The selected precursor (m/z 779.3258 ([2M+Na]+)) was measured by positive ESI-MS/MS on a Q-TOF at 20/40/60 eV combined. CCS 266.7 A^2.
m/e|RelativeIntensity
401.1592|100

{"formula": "C21H22N4O3", "fragments": "401.1592 C21H22N4NaO3+", "rdbe": "13"}
